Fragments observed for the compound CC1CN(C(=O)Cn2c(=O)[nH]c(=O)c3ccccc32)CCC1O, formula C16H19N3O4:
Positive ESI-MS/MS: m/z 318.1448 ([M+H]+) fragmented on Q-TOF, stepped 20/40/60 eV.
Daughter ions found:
77.0396 [0.06] C6H5+; 98.0976 [0.11] C6H12N+; 104.0506 [0.04] C7H6N+; 105.0345 [0.06] C7H5O+; 116.1080 [0.43] C6H14NO+; 132.0453 [1.00]; 175.0510 [0.35] C9H7N2O2+; 203.0460 [0.31] C10H7N2O3+
